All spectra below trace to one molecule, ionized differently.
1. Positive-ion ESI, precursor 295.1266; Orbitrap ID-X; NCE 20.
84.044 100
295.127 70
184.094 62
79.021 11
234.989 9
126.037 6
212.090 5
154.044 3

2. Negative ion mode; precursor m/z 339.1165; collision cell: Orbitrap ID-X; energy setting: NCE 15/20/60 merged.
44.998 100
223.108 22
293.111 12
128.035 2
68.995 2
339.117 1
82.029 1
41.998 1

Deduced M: 294.1193 from 295.1266 as [M+H]+, 294.1183 from 339.1165 as [M+HCOO]-.
Q: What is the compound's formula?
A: C12H17F3N2O3
Q: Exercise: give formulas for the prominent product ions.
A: from the [M+H]+ precursor, 212.090 C8H13F3NO2+, 184.094 C7H13F3NO+, 84.044 C4H6NO+
Q: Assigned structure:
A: CC1(C)CN(C(=O)C2CCC(=O)N2)CC(C(F)(F)F)O1
